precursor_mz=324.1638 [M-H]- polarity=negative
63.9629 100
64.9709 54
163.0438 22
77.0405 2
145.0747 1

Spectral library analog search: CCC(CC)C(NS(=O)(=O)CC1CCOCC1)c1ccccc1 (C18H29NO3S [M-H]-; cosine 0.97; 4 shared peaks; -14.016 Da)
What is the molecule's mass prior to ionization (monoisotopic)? 325.1712
Neutral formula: C17H27NO3S
Composition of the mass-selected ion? C17H26NO3S-
Annotate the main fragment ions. 163.0438 C6H11O3S-; 64.9709 HO2S-; 63.9629 O2S-
double_bond_equivalents: 5
Enter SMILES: CC(C)(C)C(NS(=O)(=O)CC1CCOCC1)c1ccccc1
Compound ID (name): N-(2,2-dimethyl-1-phenylpropyl)-1-(oxan-4-yl)methanesulfonamide
Which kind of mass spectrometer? Bruker timsTOF Pro 2
CE: 60 eV
Collision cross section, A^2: 177.3
